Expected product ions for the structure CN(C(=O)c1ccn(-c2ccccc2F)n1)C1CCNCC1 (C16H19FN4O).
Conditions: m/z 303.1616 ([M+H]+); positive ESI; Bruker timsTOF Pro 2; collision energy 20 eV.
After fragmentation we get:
TALL:
220.0885 [C11H11FN3O+], 303.1620 [C16H20FN4O+]
MEDIUM:
84.0813 [C5H10N+], 189.0464 [C10H6FN2O+], 272.1199 [C15H15FN3O+]
SHORT:
218.0728 [C11H9FN3O+]
